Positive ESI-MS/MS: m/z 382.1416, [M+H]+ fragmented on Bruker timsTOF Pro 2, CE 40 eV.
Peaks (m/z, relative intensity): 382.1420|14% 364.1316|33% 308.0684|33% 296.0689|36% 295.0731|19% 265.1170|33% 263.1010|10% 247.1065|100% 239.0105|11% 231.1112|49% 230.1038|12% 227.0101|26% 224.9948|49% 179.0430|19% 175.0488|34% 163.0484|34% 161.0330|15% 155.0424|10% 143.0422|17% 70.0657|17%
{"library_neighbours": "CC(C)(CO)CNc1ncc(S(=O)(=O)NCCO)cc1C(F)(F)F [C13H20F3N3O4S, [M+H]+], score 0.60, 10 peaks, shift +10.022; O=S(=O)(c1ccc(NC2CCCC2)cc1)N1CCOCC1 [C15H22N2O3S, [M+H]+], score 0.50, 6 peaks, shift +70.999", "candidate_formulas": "C15H22F3N3O3S (+2.4 ppm), C13H19F4N7S (-4.1 ppm), C15H20ClN7O3 (+7.1 ppm), C12H18F3N7O4 (-7.6 ppm); 110 CHNOPSFCl formulas within 10 ppm", "formula": "C15H22F3N3O3S", "diagnostic_ions": "70.0657 = pyrrolinium (proline/pyrrolidine immonium)", "rdbe": "5", "groups": "alcohol, sulfonamide, pyridine, pyrrolidine, trifluoromethyl", "smiles": "n1cc(S(=O)(=O)N2CCCC2)cc(C(F)(F)F)c1NCC(C)(C)CO"}
